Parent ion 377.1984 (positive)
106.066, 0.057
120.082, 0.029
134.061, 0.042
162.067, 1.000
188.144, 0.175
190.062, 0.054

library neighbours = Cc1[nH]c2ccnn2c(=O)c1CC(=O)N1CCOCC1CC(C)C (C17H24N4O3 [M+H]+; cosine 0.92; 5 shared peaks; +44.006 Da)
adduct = [M+H]+
candidate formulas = C22H24N4O2 (+3.2 ppm), C19H28ClF3N2 (+4.8 ppm), C17H22F2N8 (-6.4 ppm); 65 CHNOPSFCl formulas within 10 ppm
formula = C22H24N4O2
groups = amide, benzene ring, pyrazole, pyrimidine
smiles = Cc1[nH]c2ccnn2c(=O)c1CC(=O)N1c2ccccc2C2(C)CCCCC12
instrument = Bruker timsTOF Pro 2
collision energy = 40 eV
ccs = 191.4
